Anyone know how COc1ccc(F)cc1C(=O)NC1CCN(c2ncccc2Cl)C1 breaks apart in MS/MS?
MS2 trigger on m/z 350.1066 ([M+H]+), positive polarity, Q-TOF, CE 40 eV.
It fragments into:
ABUNDANT, > 30 %: 153.0351 [C8H6FO2+]
LESS ABUNDANT, 5–30 %: 95.0296 [C6H4F+]	141.0220	181.0534
LOW ABUNDANCE, ≤ 5 %: 97.0449 [C6H6F+]	110.0165	138.0113
